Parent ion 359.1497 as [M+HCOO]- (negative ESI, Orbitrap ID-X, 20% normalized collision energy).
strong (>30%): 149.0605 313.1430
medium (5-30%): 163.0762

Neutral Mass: 314.1518
Formula: C19H22O4
Class: Diarylheptanoids / Linear diarylheptanoids
Np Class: Shikimates and Phenylpropanoids > Diarylheptanoids
Smiles: O=C(CCc1ccc(O)cc1)CC(O)CCc1ccc(O)cc1
Name: Platyphyllonol
Reported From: Alnus japonica, Curcuma kwangsiensis, Curcuma comosa, among others
